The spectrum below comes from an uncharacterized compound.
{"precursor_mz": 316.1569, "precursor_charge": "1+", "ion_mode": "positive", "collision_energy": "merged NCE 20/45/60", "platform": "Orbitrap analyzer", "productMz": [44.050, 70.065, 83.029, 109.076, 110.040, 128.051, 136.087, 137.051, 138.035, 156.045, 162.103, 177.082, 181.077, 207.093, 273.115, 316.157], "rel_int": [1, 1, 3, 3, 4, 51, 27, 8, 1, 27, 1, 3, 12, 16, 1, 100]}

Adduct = [M+H]+
Formula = C16H18FN5O
Groups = amide, aniline nitrogen, pyridine, piperazine, pyrimidine, aryl fluoride
Smiles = Cc1cnc(C(=O)N2CCN(c3ncncc3C)CC2)c(F)c1
